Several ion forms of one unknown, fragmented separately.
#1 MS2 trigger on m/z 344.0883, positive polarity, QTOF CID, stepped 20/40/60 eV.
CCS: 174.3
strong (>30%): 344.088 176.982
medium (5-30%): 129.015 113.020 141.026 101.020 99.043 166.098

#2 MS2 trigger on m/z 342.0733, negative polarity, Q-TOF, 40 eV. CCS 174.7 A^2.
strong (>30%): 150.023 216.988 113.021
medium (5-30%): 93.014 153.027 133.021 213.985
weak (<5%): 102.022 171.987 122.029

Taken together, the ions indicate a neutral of 343.0810 from 344.0883 as [M+H]+; 343.0806 from 342.0733 as [M-H]-.
FORMULA	C14H15F2N3O3S
FRAGMENTS	from the [M-H]- precursor, 113.021 C6H3F2-; 102.022 C6H2N2-; 93.014 C6H2F-
SMILES	O=S(=O)(Nc1nnc(CC2CCCC2)o1)c1c(F)cccc1F
